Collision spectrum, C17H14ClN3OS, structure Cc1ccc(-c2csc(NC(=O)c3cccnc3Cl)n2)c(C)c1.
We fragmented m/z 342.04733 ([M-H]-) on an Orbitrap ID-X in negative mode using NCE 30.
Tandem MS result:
m/z,norm. int.
111.99537,0.59
161.04234,0.25
179.99640,0.10
229.04366,0.05
342.04724,1.00
